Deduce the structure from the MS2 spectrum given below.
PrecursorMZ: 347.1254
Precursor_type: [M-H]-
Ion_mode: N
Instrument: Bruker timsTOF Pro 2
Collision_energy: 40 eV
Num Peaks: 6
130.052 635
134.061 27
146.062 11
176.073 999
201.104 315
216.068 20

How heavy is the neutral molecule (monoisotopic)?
348.1321
Molecular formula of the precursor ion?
C17H19N2O6-
Fragmentation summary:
201.104 C12H13N2O-; 176.073 C10H10NO2-; 130.052 C5H8NO3-
m/z 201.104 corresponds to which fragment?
C12H13N2O-
Loss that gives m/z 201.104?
C5H6O5
Molecular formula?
C17H20N2O6
What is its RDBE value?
9
Substructure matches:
carboxylic acid, amide, lactam, benzene ring, morpholine
Report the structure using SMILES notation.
C1(C(=O)O)CN(C(=O)COc2cccc(N3CCCC3=O)c2)CCO1
